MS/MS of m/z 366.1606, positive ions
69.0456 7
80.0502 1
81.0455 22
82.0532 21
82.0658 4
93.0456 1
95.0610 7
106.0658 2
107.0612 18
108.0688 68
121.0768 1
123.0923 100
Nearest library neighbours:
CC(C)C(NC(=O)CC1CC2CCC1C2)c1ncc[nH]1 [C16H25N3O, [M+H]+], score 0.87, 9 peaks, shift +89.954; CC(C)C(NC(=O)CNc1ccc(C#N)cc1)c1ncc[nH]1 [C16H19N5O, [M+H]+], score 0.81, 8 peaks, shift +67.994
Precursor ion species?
[M+H]+
neutral_monoisotopic_mass:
365.1522
Empirical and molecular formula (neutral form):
C16H23N5O3S
Major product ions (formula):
123.0923 C7H11N2+, 108.0688 C6H8N2+, 81.0455 C4H5N2+
Putative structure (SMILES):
CC(C)C(NS(=O)(=O)c1c[nH]c(C(=O)N2CCCC2)c1)c1ncc[nH]1
Instrument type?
Bruker timsTOF Pro 2
Energy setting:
60 eV
Collision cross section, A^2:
193.5
